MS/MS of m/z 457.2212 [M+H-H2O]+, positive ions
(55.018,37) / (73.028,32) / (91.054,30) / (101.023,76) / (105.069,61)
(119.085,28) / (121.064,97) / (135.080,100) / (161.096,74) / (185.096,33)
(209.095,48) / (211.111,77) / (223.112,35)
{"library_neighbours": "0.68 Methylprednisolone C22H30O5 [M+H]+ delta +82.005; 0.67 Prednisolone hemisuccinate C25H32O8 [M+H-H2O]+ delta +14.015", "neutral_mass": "474.2254", "candidate_formulas": "C20H32F6N4S (-1.5 ppm), C26H34O8 (-1.9 ppm), C28H28F2N4O (+2.9 ppm), C19H40ClN2O7P (-3.5 ppm); 98 CHNOPSFCl formulas within 5 ppm", "formula": "C26H34O8", "fragments": "211.111 C15H15O+, 209.095 C15H13O+, 161.096 C11H13O+, 135.080 C9H11O+, 121.064 C8H9O+, 105.069 C8H9+, 101.023 C4H5O3+, 55.018 C3H3O+", "class": "Pregnane steroids", "smiles": "CC1CC2C(C(O)CC3(C)C2CCC3(O)C(=O)COC(=O)CCC(=O)O)C2(C)C=CC(=O)C=C12", "name": "Methylprednisolone hemisuccinate", "instrument": "Orbitrap ID-X", "collision_energy": "60% (normalized)"}
